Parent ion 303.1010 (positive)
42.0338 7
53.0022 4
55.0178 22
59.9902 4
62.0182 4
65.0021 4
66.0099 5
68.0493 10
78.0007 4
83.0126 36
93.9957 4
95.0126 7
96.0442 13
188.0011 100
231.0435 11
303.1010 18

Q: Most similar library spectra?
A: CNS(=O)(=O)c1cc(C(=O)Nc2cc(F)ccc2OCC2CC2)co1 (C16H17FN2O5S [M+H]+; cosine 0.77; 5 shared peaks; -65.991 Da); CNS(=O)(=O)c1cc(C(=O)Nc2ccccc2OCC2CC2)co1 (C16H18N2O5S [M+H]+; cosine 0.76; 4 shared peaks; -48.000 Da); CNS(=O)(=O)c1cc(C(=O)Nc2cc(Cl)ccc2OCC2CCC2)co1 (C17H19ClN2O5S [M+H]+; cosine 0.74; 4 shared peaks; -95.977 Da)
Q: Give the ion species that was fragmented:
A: [M+H]+
Q: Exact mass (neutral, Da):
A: 302.0936
Q: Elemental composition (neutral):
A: C12H18N2O5S
Q: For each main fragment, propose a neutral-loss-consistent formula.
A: 231.0435 C8H11N2O4S+; 188.0011 C6H6NO4S+; 96.0442 C5H6NO+; 95.0126 C5H3O2+; 83.0126 C4H3O2+; 68.0493 C4H6N+; 55.0178 C3H3O+; 42.0338 C2H4N+
Q: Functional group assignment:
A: amide; sulfonamide; morpholine; furan
Q: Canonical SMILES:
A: CCC1COCCN1C(=O)c1coc(S(=O)(=O)NC)c1
Q: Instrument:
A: Orbitrap ID-X, MSn scans merged into one pseudo-MS2
Q: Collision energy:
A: NCE 20/30/40/60 merged
